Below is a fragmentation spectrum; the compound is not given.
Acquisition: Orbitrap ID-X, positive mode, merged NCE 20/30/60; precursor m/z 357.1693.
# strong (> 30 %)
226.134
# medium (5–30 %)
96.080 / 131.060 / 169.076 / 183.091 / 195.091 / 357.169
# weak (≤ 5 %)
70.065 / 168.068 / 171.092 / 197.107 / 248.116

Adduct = [M+Na]+
Formula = C20H22N4O
Smiles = c1(C2CCN(Cc3cc(C4CC4)on3)CC2)ccc2cccnc2n1
